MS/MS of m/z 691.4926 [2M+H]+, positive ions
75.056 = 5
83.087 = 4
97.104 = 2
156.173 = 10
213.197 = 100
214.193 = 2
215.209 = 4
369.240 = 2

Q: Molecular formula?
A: C20H31N3O2
Q: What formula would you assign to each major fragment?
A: 213.197 C12H25N2O+, 156.173 C10H22N+, 75.056 C2H7N2O+
Q: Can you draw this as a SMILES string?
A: CC(C)CC1(CNC(=O)CNC(=O)NCc2ccccc2)CCCC1
Q: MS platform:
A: Bruker timsTOF Pro 2
Q: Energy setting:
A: 60 eV
Q: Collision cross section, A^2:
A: 269.2
